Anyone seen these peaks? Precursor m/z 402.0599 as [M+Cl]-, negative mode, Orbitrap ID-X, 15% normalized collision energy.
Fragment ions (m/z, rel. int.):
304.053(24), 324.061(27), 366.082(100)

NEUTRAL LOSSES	ClH (hydrogen chloride) to 366.082
FORMULA	C18H14FN5OS
SMILES	CC1(c2cc(NC(=O)c3ccc(C#N)cn3)ccc2F)C=CSC(N)=N1
NAME	Atabecestat
